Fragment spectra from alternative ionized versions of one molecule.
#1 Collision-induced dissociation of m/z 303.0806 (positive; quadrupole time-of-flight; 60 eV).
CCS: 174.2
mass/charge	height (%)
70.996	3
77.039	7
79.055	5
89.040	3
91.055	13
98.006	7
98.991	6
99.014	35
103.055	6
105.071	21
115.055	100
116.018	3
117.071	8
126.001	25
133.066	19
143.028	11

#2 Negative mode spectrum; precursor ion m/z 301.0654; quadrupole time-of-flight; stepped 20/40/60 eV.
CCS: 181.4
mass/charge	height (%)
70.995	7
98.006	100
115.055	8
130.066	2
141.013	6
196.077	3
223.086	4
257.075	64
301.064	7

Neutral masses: 302.0733 from 303.0806 as [M+H]+, 302.0727 from 301.0654 as [M-H]-.
{"formula": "C15H14N2O3S", "fragments": "from the [M+H]+ precursor, 133.066 C9H9O+, 126.001 C5H4NOS+, 115.055 C9H7+, 105.071 C8H9+, 99.014 C4H5NS+", "name": "3-[2-(1,3-thiazol-5-yl)acetamido]-2,3-dihydro-1H-indene-1-carboxylic acid", "smiles": "O=C(Cc1cncs1)NC1CC(C(=O)O)c2ccccc21"}
